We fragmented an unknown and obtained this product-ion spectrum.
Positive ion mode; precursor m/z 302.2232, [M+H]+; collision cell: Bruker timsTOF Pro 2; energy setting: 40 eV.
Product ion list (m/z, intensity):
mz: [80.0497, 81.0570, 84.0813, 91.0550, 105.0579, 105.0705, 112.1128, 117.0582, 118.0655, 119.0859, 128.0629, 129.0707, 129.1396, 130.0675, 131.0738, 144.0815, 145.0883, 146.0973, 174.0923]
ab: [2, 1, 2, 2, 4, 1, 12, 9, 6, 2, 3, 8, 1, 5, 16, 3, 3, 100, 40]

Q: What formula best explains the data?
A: C18H27N3O
Q: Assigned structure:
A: CCN1CCCC(NC(=O)c2cc(C3CC3)[nH]c2C2CC2)C1
